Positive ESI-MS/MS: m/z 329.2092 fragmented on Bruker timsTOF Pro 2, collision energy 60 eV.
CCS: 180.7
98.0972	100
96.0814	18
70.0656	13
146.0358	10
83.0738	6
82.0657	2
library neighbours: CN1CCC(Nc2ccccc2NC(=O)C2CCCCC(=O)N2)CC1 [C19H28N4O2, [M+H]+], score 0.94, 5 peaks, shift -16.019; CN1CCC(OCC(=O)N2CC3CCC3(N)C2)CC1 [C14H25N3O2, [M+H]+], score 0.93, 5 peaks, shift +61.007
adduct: [M+H]+
formula: C17H24N6O
fragments: 146.0358 C7H4N3O+, 98.0972 C6H12N+, 96.0814 C6H10N+, 83.0738 C5H9N+, 70.0656 C4H8N+
groups: amide, tertiary amine, piperidine, pyrrolidine, pyrazole, pyrimidine
smiles: CN1CCC(N2CCC(NC(=O)c3cc4ncccn4n3)C2)CC1
name: N-[1-(1-methylpiperidin-4-yl)pyrrolidin-3-yl]pyrazolo[1,5-a]pyrimidine-2-carboxamide
